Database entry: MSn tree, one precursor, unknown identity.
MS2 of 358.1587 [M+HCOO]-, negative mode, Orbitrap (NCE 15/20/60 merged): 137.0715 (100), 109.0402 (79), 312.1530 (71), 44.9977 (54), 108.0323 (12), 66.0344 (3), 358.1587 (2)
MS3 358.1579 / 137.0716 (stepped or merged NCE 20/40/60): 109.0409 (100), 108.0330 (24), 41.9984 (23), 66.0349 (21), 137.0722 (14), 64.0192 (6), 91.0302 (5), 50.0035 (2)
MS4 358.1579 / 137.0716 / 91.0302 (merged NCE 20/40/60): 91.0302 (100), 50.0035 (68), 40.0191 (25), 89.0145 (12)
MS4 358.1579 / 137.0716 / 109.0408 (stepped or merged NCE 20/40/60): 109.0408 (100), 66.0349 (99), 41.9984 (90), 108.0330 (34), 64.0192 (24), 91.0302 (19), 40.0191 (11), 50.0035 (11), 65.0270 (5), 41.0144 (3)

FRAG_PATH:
C16H22F2N3O4-, minus C9H13F2NO3 gives C7H9N2O-, minus C2H6O gives C5H3N2-
C16H22F2N3O4-, minus C9H13F2NO3 gives C7H9N2O-, minus C2H4 gives C5H5N2O-
Formula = C15H21F2N3O2
Smiles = CCOc1cccc(NC(=O)NC2(C)CCC(F)(F)CC2)n1
